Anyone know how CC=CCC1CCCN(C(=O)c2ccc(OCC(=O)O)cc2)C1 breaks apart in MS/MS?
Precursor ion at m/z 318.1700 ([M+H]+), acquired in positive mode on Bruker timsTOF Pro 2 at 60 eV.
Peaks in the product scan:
• 65.0389 / 42 C5H5+
• 77.0385 / 49 C6H5+
• 79.0539 / 20 C6H7+
• 81.0335 / 26 C5H5O+
• 81.0700 / 31 C6H9+
• 92.0261 / 50 C6H4O+
• 93.0339 / 274 C6H5O+
• 105.0343 / 24 C7H5O+
• 109.0288 / 41
• 121.0290 / 999 C7H5O2+
• 179.0343 / 147 C9H7O4+
CCS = 177.9
